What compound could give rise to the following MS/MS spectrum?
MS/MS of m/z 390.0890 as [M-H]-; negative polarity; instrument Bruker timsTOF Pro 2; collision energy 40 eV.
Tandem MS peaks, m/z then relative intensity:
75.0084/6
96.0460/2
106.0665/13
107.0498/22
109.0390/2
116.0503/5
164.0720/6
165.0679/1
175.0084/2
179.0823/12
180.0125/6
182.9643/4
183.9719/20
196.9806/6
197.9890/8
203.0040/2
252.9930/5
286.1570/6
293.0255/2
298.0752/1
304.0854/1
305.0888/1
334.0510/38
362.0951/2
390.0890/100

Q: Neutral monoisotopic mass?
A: 391.0967
Q: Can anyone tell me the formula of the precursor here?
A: C18H18Cl2N5O-
Q: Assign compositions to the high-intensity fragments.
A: 183.9719 C8H4Cl2N-; 107.0498 C7H7O-; 106.0665 C7H8N-
Q: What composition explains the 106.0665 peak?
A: C7H8N-
Q: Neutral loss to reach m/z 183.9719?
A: C10H14N4O
Q: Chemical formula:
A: C18H19Cl2N5O
Q: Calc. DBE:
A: 11
Q: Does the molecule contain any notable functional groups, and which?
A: amide; benzene ring; indole; piperidine; aryl chloride
Q: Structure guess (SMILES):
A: C1CC(Cc2nncn2C)CCN1C(=O)c1[nH]c2ccc(Cl)cc2c1Cl
